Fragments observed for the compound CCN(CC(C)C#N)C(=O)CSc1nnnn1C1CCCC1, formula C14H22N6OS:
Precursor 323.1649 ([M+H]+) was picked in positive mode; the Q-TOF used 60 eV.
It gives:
above 30% of base peak at m/z 111.055 [C5H7N2O+],90.038 [C3H8NS+],88.021 [C3H6NS+],86.006 [C3H4NS+],84.045 [C4H6NO+],68.050 [C4H6N+].
5-30% at m/z 130.033 [C5H8NOS+],115.008 [C2H3N4S+],102.037 [C4H8NS+],100.022 [C4H6NS+],99.002,89.030 [C3H7NS+],87.002,82.065 [C5H8N+].
below 5% at m/z 143.064 [C6H11N2S+],116.015 [C4H6NOS+].
Ion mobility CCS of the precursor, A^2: 171.5
